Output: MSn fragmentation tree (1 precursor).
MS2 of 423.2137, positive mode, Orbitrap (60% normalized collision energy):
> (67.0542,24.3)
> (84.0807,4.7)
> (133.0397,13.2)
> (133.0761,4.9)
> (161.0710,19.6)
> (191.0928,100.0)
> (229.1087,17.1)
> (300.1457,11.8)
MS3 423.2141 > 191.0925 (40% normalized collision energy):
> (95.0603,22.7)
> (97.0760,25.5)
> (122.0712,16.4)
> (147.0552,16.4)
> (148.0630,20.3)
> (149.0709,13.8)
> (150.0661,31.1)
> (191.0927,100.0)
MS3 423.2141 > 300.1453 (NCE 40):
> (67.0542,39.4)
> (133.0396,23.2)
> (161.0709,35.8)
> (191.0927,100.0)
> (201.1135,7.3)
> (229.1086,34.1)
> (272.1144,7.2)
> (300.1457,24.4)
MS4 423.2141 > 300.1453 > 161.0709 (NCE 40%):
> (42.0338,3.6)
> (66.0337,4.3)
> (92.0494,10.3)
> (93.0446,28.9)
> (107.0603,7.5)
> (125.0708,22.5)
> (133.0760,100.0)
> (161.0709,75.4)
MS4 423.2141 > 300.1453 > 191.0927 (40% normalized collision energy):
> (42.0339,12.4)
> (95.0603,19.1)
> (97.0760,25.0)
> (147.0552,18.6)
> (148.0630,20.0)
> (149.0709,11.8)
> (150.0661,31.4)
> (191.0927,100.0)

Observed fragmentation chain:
C22H27N6O3+ -(C13H16N2O2)-> C9H11N4O+
C22H27N6O3+ -(C7H9NO)-> C15H18N5O2+ -(C6H9N3O)-> C9H9N2O+
C22H27N6O3+ -(C7H9NO)-> C15H18N5O2+ -(C6H7NO)-> C9H11N4O+
Precursor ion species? [M+H]+. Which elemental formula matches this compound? C22H26N6O3. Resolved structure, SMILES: COc1ccccc1NC(=O)N1CCC(n2nc(-n3nc(C)cc3C)ccc2=O)CC1.
